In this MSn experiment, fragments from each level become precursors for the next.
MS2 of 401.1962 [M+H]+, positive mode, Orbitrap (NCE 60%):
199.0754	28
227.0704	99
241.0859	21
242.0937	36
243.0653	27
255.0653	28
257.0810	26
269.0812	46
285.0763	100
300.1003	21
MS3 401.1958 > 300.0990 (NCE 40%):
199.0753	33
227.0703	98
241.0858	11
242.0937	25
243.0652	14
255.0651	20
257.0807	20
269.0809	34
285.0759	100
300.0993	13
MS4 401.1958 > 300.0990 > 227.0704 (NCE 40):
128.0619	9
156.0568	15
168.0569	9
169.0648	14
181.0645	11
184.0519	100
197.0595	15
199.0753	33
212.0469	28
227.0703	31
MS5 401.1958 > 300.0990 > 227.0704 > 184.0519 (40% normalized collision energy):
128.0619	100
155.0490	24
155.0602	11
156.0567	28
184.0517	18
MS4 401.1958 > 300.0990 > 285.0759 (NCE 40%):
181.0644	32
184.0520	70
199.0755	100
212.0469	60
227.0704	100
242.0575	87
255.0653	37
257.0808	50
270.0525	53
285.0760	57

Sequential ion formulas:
C23H29O6+ -(C6H13O)-> C17H16O5+ -(CH3)-> C16H13O5+
Chemical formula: C23H28O6
Give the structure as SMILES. COc1cc2c(c(OC)c1OC)-c1c(cc3c(c1OC)OCO3)CC(C)C(C)C2
What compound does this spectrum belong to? Schisandrin B
From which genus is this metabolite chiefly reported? Schisandra
